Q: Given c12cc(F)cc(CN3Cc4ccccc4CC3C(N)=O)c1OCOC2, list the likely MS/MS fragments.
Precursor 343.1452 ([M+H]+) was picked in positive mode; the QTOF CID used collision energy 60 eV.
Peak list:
mass/charge       Abund         Ion
    83.0292          24      C5H4F+
    89.0390           3       C7H5+
   109.0451         100      C7H6F+
   130.0656          25      C9H8N+
   137.0399          34     C8H6FO+
Collision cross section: 176.1
